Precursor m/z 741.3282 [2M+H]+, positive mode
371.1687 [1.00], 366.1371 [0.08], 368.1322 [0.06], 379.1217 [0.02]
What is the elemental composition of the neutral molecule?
C20H20F2N4O
double_bond_equivalents:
12
Instrument:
Bruker timsTOF Pro 2
Which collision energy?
20 eV
CCS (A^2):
267.6
